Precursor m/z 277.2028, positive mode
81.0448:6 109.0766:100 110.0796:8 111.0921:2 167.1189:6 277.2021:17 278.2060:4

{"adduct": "[M+H]+", "candidate_formulas": "C15H24N4O (+1.9 ppm), C12H25FN4O2 (-2.3 ppm), C13H29N2O2P (-4.1 ppm), C14H28O5 (+6.7 ppm), C8H21FN10 (+7.4 ppm); 7 CHNOPSFCl formulas within 10 ppm", "formula": "C15H24N4O", "groups": "amide, tertiary amine, pyrazole", "name": "1-cyclopropanecarbonyl-4-[(1-ethyl-1H-pyrazol-5-yl)methyl]-1,4-diazepane", "smiles": "CCn1nccc1CN1CCCN(C(=O)C2CC2)CC1", "instrument": "Bruker timsTOF Pro 2", "collision_energy": "20 eV", "ccs": "163.0"}
